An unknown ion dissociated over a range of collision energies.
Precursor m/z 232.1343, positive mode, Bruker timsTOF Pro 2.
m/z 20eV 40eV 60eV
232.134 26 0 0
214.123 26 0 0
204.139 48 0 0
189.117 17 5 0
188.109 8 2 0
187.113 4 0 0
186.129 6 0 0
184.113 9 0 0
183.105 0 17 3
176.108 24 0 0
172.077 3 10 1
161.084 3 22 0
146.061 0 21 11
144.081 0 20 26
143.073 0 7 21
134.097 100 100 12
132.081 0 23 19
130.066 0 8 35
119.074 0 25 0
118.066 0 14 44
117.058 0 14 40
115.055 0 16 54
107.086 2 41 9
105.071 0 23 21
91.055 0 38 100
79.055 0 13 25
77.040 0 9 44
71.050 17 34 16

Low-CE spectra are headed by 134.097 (C9H12N+); high-CE spectra are headed by 91.055 (C7H7+).
adduct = [M+H-H2O]+
fragments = 214.123 C14H16NO+; 204.139 C13H18NO+; 189.117 C12H15NO+; 183.105 C13H13N+; 176.108 C11H14NO+; 161.084 C10H11NO+; 146.061 C9H8NO+; 144.081 C10H10N+
formula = C14H19NO3
smiles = Cc1cc(C)c(NC(=O)C2CCCO2)cc1CO
